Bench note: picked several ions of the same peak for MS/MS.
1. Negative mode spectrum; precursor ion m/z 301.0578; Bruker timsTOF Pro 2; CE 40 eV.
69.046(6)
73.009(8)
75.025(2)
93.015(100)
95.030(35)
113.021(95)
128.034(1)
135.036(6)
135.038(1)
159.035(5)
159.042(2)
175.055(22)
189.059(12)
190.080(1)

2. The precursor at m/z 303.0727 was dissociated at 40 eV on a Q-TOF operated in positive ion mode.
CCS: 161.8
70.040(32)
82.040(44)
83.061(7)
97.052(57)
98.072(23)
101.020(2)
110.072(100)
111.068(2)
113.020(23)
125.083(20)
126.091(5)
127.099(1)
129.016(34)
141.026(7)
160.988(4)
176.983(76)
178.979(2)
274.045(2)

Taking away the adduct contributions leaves 302.0651 from 301.0578 as [M-H]-, 302.0654 from 303.0727 as [M+H]+.
What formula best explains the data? C11H12F2N4O2S. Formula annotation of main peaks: from the [M+H]+ precursor, 176.983 C6H3F2O2S+; 113.020 C6H3F2+; 98.072 C4H8N3+; 82.040 C3H4N3+; 70.040 C2H4N3+. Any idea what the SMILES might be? CCn1cnnc1CNS(=O)(=O)c1c(F)cccc1F. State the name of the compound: N-[(4-ethyl-4H-1,2,4-triazol-3-yl)methyl]-2,6-difluorobenzene-1-sulfonamide.
